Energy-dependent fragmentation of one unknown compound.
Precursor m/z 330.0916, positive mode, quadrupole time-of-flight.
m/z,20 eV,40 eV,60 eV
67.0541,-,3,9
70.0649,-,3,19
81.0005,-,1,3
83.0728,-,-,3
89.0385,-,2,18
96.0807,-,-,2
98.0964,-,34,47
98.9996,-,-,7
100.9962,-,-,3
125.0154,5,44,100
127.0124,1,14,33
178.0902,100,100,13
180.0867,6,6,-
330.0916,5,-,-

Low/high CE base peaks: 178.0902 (C7H16NO2S+) / 125.0154 (C7H6Cl+).
{"adduct": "[M+H]+", "formula": "C15H20ClNO3S", "smiles": "CN(C(=O)Cc1cccc(Cl)c1)C1CCCC1S(C)(=O)=O"}
